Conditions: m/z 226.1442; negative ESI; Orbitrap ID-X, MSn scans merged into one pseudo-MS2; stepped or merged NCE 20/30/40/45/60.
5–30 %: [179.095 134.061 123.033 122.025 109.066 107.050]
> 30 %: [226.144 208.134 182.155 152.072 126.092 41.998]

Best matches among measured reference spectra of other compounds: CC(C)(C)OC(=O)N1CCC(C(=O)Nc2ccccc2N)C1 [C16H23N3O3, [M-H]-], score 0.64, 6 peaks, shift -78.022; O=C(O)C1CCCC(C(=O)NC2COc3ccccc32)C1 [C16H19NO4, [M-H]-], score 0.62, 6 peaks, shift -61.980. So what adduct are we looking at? [M-H]-. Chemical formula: C12H21NO3. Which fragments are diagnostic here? 41.998 = cyanate. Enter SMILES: CC(C)(C)NC(=O)CC1(C(=O)O)CCCC1. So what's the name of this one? 1-[(tert-butylcarbamoyl)methyl]cyclopentane-1-carboxylic acid.
